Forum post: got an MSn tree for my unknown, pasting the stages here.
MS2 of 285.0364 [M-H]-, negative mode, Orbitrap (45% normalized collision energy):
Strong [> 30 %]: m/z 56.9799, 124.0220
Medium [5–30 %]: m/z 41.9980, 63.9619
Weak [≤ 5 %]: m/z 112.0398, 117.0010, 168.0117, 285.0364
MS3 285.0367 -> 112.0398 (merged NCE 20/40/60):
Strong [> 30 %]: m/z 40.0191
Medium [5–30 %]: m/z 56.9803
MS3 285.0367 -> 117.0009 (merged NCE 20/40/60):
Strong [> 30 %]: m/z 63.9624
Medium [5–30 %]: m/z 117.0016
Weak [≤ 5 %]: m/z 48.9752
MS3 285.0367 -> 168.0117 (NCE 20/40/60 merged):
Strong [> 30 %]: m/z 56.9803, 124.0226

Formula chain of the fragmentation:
C11H13N2O3S2- -(C7H8N2OS)-> C4H5O2S-
- Assigned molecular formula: C11H14N2O3S2
- Structure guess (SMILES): O=C(NS(=O)(=O)C1CCC1)c1cnc(C2CC2)s1
